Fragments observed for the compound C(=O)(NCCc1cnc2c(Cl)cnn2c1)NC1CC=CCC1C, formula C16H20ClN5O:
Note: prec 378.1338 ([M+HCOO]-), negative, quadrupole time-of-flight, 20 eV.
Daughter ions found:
dominant | 153.103 [C8H13N2O-]
intermediate | 178.020 332.127 [C16H19ClN5O-] 378.134
minor | 195.043 [C8H8ClN4-] 196.049 197.060 [C8H10ClN4-] 334.145 [C16H21ClN5O-]
Collision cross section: 187.5
